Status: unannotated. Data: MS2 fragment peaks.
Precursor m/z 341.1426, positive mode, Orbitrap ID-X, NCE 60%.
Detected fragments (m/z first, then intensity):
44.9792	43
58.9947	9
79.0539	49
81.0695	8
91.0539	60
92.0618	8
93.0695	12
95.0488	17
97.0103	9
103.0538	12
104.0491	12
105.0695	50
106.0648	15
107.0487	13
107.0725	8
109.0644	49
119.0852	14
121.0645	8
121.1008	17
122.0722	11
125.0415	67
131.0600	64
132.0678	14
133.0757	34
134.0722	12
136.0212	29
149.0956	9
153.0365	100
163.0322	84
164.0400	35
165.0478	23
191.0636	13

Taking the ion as [M+H]+, the neutral mass is 341.1426 - 1.0073 = 340.1353 Da.
Considering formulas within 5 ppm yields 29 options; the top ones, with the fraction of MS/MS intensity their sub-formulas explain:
C10H16N10O4 -0.8 ppm, 81%
C18H20N4OS -1.3 ppm, 100%
C11H17FN10S +3.2 ppm, 76%
C15H21FN4O2S -4.7 ppm, 100%
Rather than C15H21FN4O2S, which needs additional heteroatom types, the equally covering C18H20N4OS is selected (-1.3 ppm, RDBE 11).
Candidate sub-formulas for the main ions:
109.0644 C7H9O+, loss of C11H12N4S
105.0695 C8H9+, loss of C10H12N4OS
91.0539 C7H7+, loss of C11H14N4OS
79.0539 C6H7+, loss of C12H14N4OS
44.9792 CHS+, loss of C17H20N4O
Conclusion: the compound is Cc1ccc(-n2nnnc2SCCOc2ccc(C)c(C)c2)cc1, formula C18H20N4OS.
